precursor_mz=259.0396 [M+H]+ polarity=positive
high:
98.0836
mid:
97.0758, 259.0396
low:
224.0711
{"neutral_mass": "258.0327", "formula": "C11H12Cl2N2O", "precursor_ion": "C11H13Cl2N2O+", "fragments": "98.0836 C5H10N2+, 97.0758 C5H9N2+", "class": "Halobenzenes", "groups": "benzene ring, aryl chloride", "smiles": "CC(Oc1c(Cl)cccc1Cl)C1=NCCN1", "name": "Lofexidine", "instrument": "Orbitrap ID-X", "collision_energy": "NCE 20%"}
